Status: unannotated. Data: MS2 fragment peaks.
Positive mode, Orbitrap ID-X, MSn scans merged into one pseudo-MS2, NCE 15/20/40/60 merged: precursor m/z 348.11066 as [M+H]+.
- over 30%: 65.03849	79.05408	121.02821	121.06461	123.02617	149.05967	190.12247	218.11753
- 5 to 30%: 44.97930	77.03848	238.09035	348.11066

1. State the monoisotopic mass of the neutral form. 347.1037
2. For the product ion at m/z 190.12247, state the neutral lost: C5H3ClN2O2
3. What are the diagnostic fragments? 77.03848 = phenyl
4. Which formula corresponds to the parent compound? C17H18ClN3O3
5. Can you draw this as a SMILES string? Cc1ccccc1OCC(=O)N1CCC(Oc2ncc(Cl)cn2)C1
